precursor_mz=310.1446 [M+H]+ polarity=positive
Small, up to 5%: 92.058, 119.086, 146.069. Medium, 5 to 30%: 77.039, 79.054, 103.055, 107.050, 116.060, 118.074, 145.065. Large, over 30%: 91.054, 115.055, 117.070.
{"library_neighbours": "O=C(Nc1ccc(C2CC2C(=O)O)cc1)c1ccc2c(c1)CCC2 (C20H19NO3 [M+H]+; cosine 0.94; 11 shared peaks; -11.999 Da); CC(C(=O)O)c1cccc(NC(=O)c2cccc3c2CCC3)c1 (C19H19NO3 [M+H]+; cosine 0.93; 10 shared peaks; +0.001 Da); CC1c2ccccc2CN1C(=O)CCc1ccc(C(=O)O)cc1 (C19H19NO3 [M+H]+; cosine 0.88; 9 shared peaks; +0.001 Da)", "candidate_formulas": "C12H19N7OS (+0.5 ppm), C16H20FNO4 (-1.0 ppm), C19H19NO3 (+2.7 ppm), C11H24ClN5OS (-5.5 ppm), C13H24ClNO5 (+9.8 ppm); 31 CHNOPSFCl formulas within 10 ppm", "formula": "C19H19NO3", "fragments": "117.070 C9H9+, 115.055 C9H7+, 91.054 C7H7+", "groups": "carboxylic acid; amide; benzene ring", "smiles": "O=C(O)CC(NC(=O)c1cccc2c1CCC2)c1ccccc1", "instrument": "Bruker timsTOF Pro 2", "collision_energy": "60 eV", "ccs": "173.5"}
